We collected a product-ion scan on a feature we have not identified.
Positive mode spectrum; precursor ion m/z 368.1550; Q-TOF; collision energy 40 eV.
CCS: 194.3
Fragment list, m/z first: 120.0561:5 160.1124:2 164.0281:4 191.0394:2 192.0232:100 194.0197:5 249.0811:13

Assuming [M+H]+, what neutral mass results? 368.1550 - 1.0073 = 367.1477 Da.
Of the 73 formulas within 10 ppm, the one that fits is C19H21N5OS (+2.8 ppm, RDBE 12).
Taking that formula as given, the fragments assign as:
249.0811 C11H13N4OS+, loss of C8H9N
192.0232 C8H6N3OS+, loss of C11H16N2
164.0281 C7H6N3S+, loss of C12H16N2O
Parts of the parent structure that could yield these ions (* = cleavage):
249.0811 *C(C)CNC(=O)c1csc(-c2cnn(C)c2)n1
192.0232 *C(=O)c1csc(-c2cnn(C)c2)n1
164.0281 *c1csc(-c2cnn(C)c2)n1
Pretty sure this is CC(CNC(=O)c1csc(-c2cnn(C)c2)n1)N1CCc2ccccc21 - formula checks out as C19H21N5OS.
